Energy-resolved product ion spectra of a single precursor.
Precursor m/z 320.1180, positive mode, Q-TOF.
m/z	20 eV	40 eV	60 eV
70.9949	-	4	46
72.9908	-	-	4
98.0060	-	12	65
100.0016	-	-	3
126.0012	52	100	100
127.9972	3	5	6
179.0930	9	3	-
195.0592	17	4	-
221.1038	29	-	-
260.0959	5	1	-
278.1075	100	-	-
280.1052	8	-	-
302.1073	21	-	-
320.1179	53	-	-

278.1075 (C12H16N5OS+) rules the low-energy spectrum, and 126.0012 (C5H4NOS+) rules the high-energy one.
1. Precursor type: [M+H]+
2. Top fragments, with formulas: 302.1073 C14H16N5OS+; 278.1075 C12H16N5OS+; 221.1038 C10H13N4O2+; 195.0592 C9H11N2OS+; 126.0012 C5H4NOS+; 98.0060 C4H4NS+
3. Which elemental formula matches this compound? C14H17N5O2S
4. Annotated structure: CC(=O)Nc1ccn(C2CCN(C(=O)c3scnc3C)C2)n1
